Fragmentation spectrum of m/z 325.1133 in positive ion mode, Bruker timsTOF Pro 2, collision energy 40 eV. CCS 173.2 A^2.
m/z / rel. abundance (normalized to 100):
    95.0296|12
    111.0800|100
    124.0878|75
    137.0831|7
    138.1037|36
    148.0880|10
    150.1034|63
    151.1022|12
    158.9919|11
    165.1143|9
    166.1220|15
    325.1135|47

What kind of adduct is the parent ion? [M+H]+
Write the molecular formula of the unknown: C14H17FN4O2S
Predicted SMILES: C1(NS(=O)(=O)c2cccc(F)c2)CCc2nc(CC)nn2C1
